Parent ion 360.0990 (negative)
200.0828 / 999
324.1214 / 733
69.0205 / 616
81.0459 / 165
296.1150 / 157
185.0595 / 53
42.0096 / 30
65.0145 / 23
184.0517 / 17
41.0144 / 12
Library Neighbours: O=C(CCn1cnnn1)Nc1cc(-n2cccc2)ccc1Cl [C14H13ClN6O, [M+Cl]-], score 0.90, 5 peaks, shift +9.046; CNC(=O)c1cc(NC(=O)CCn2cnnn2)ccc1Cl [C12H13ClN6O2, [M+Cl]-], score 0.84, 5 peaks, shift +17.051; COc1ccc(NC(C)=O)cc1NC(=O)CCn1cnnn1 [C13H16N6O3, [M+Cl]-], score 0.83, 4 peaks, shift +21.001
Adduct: [M+Cl]-
Formula: C15H15N7O2
Fragments: 324.1214 C15H14N7O2-, 200.0828 C11H10N3O-, 69.0205 CHN4-
Neutral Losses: ClH (hydrogen chloride) to 324.1214
Rdbe: 12
Smiles: Cn1ccnc1C(=O)c1ccc(NC(=O)CCn2cnnn2)cc1
Instrument: Orbitrap ID-X, MSn scans merged into one pseudo-MS2
Collision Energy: NCE 15/20/40/60 merged
